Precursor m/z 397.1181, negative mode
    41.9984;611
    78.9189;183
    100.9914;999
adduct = [M-H]-
candidate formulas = C9H16F6N8O3 (+1.1 ppm), C19H19ClN6O2 (-1.1 ppm), C16H22N4O6S (-1.6 ppm), C17H23F4O4P (-4.1 ppm); 86 CHNOPSFCl formulas within 5 ppm
formula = C19H19ClN6O2
fragments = 100.9914 C3H2ClN2-; 41.9984 CNO-
smiles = Cn1ncc2c1CCN(C(=O)c1ccc(Cn3cc(Cl)cn3)cc1)C2C(N)=O
instrument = Orbitrap ID-X
collision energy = NCE 60
